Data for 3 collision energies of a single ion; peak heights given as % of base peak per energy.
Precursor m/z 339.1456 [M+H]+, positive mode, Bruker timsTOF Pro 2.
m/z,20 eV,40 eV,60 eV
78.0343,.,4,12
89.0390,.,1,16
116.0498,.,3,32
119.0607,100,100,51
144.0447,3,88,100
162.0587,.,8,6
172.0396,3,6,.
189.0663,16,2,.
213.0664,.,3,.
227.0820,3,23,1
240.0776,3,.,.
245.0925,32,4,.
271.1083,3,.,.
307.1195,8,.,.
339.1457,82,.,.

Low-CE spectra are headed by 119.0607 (C7H7N2+); high-CE spectra are headed by 144.0447 (C9H6NO+).
FRAGMENTS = 245.0925 C13H13N2O3+, 227.0820 C13H11N2O2+, 189.0663 C10H9N2O2+, 144.0447 C9H6NO+, 119.0607 C7H7N2+, 116.0498 C8H6N+, 78.0343 C5H4N+
FORMULA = C18H18N4O3
SMILES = COC1CC(c2ncc[nH]2)N(C(=O)c2cc(=O)c3ccccc3[nH]2)C1
